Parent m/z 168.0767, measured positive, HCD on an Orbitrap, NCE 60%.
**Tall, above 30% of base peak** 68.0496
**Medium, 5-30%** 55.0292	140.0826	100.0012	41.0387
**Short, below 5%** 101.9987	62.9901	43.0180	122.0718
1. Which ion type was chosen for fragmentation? [M+H]+
2. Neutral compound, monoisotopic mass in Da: 167.0695
3. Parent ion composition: C7H10N3O2+
4. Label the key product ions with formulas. 41.0387 C3H5+
5. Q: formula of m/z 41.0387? C3H5+
6. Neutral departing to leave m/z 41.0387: C4H5N3O2
7. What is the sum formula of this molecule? C7H9N3O2
8. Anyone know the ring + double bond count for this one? 5
9. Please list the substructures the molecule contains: carboxylic acid
10. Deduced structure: [nH]1nc(C2CC2)nc1CC(=O)O
